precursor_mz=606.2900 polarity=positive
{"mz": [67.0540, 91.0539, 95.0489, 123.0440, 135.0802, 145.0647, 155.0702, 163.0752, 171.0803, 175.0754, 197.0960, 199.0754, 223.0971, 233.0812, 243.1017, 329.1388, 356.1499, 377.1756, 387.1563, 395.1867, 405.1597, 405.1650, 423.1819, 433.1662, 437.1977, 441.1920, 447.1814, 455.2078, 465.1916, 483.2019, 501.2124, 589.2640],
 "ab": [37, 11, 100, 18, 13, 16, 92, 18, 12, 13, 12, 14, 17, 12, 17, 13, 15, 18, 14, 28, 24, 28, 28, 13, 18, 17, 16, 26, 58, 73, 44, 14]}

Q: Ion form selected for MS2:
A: [M+NH4]+
Q: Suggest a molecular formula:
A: C31H40O11
Q: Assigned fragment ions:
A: 501.2124 C27H33O9+; 483.2019 C27H31O8+; 465.1916 C27H29O7+; 155.0702 C8H11O3+; 95.0489 C6H7O+
Q: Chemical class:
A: Prenol lipids / Triterpenoids
Q: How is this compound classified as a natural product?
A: Terpenoids / Triterpenoids / Limonoids
Q: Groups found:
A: ester; lactone; ketone; alcohol; methoxy; furan; epoxide
Q: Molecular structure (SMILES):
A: COC(=O)C(O)C1C(C)(C)C(OC(=O)C(C)C)C2(O)C(=O)C1(C)C1CCC3(C)C(c4ccoc4)OC(=O)CC3C13OC23
Q: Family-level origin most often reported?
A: Meliaceae
Q: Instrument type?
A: Orbitrap ID-X, MSn scans merged into one pseudo-MS2
Q: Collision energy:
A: stepped or merged NCE 15/20/40/60
